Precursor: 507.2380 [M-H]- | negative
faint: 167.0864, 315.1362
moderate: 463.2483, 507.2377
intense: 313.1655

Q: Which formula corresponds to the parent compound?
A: C31H32N4O3
Q: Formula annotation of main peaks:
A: 463.2483 C30H31N4O-; 313.1655 C17H21N4O2-; 167.0864 C13H11-
Q: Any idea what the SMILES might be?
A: OC(=O)C1Cc2c(ncn2Cc2ccc(N(C)C)c(C)c2)CN1C(=O)C(c1ccccc1)c1ccccc1
Q: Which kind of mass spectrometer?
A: Orbitrap ID-X
Q: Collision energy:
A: NCE 20%
